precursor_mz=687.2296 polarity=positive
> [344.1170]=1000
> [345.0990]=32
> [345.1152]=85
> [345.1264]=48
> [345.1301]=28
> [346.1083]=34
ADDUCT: [2M+H]+
FORMULA: C16H17N5O2S
INSTRUMENT: Bruker timsTOF Pro 2
COLLISION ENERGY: 20 eV
CCS: 246.7
